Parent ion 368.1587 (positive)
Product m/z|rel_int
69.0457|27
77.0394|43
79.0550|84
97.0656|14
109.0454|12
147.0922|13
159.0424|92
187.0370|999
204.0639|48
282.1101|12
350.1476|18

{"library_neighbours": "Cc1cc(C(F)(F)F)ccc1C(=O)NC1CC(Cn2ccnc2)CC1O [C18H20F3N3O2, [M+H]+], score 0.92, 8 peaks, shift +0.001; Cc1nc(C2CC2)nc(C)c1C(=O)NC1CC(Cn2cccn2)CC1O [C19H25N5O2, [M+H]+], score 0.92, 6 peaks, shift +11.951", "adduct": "[M+H]+", "candidate_formulas": "C18H20F3N3O2 (+1.8 ppm), C15H21N5O6 (+6.1 ppm), C14H27Cl2N5O2 (-7.5 ppm), C19H26ClNO4 (-9.8 ppm); 79 CHNOPSFCl formulas within 10 ppm", "formula": "C18H20F3N3O2", "fragments": "204.0639 C9H9F3NO+; 187.0370 C9H6F3O+; 159.0424 C8H6F3+", "smiles": "Cc1ccc(C(=O)NC2CC(Cn3cccn3)CC2O)cc1C(F)(F)F", "instrument": "Bruker timsTOF Pro 2", "collision_energy": "40 eV", "ccs": "186.4"}
